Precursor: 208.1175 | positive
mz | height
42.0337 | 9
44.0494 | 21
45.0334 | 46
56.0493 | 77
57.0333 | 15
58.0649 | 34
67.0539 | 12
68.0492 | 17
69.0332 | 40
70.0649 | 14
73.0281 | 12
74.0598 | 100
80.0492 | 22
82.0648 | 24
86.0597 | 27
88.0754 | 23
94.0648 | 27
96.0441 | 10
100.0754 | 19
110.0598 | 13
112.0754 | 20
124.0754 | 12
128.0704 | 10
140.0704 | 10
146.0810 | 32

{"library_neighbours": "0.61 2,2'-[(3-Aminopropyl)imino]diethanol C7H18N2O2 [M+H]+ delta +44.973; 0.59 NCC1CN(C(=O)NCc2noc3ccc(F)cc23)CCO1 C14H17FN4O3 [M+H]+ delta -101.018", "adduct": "[M+H]+", "neutral_mass": "207.1107", "candidate_formulas": "C8H17NO5 (-2.2 ppm), C9H18FNOS (+4.4 ppm)", "formula": "C8H17NO5", "fragments": "74.0598 C3H8NO+, 69.0332 C4H5O+, 58.0649 C3H8N+, 56.0493 C3H6N+, 45.0334 C2H5O+", "groups": "alcohol, tertiary amine, piperidine", "smiles": "OCCN1CC(O)C(O)C(O)C1CO", "name": "Miglitol", "reported_from": "Hintonia latiflora", "instrument": "Orbitrap ID-X", "collision_energy": "60% (normalized)"}
